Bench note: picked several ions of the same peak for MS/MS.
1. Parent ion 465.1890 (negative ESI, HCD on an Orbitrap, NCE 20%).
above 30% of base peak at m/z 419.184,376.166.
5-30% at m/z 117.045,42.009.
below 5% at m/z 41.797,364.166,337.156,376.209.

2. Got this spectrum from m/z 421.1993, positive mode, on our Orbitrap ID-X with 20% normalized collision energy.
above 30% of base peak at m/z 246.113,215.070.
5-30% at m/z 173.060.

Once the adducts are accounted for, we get 420.1908 from 465.1890 as [M+HCOO]-; 420.1920 from 421.1993 as [M+H]+.
FORMULA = C22H24N6O3
FRAGMENTS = from the [M+H]+ precursor, 246.113 C14H16NO3+; 215.070 C13H11O3+; 173.060 C11H9O2+
SMILES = COc1ccc(C2C(C(=O)NCc3nnnn3-c3ccccc3)CCC(=O)N2C)cc1
